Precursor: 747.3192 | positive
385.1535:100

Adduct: [2M+Na]+
Formula: C19H23FN2O4
Fragments: 385.1535 C19H23FN2NaO4+
Instrument: Bruker timsTOF Pro 2
Collision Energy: 20/40/60 eV combined
Ccs: 271.4
